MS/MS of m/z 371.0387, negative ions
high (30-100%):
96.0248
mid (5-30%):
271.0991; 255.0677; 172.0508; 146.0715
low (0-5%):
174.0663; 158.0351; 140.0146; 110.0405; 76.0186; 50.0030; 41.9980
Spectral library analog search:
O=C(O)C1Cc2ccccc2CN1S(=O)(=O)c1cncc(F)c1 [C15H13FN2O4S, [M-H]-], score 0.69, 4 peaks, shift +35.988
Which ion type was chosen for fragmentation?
[M+Cl]-
So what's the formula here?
C14H13FN4O3S
Fragment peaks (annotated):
271.0991 C14H12FN4O-, 255.0677 C13H8FN4O-, 96.0248 C5H3FN-
Any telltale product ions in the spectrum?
41.9980 = cyanate
Equivalents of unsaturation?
10
SMILES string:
CN1c2ccc(NC(=O)c3cncc(F)c3)cc2N(C)S1(=O)=O
MS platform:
Orbitrap ID-X
Which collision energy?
NCE 60%
